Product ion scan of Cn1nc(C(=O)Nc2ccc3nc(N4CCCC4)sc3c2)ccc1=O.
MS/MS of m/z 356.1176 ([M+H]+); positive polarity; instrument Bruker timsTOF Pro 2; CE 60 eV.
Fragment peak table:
m/z 137.035 rel_int 8, m/z 164.034 rel_int 6, m/z 176.005 rel_int 7, m/z 176.028 rel_int 7, m/z 177.012 rel_int 32, m/z 190.044 rel_int 5, m/z 191.023 rel_int 5, m/z 192.024 rel_int 13, m/z 204.023 rel_int 100, m/z 206.020 rel_int 7, m/z 216.022 rel_int 5, m/z 218.039 rel_int 6, m/z 218.075 rel_int 5, m/z 244.055 rel_int 11, m/z 246.070 rel_int 52, m/z 314.070 rel_int 4
